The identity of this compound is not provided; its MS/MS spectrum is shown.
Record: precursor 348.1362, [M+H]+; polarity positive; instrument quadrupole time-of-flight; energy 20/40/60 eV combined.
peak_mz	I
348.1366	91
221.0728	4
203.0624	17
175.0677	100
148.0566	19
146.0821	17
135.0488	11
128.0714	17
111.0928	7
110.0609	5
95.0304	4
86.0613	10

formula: C17H18FN3O4
smiles: C1COC(CC(=O)O)CN1C(=O)Cc1ccn(-c2ccc(F)cc2)n1
